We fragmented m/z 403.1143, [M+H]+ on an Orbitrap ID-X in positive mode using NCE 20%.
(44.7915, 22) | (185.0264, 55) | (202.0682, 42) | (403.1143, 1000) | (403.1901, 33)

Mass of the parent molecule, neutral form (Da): 402.1072
Proposed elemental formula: C20H22N2O3S2
What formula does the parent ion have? C20H23N2O3S2+
What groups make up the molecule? methoxy; sulfonamide; benzene ring; thiazole
Compound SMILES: c1cc(OC)c(C)cc1S(=O)(=O)NCCc1sc(-c2ccccc2)nc1C
